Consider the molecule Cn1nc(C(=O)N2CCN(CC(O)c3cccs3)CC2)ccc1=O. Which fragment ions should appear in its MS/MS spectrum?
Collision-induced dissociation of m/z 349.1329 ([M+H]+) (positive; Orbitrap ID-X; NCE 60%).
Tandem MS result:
major, >30%: 137.0341; 155.0446; 206.0922. moderate, 5-30%: 43.0289; 53.0383; 95.0123; 97.0103; 97.0756; 109.0280; 109.0392; 111.0259; 136.0502; 152.0525; 178.0318; 180.0765; 194.0870; 244.0537. minor, <5%: 94.0045; 118.0646; 288.0799.
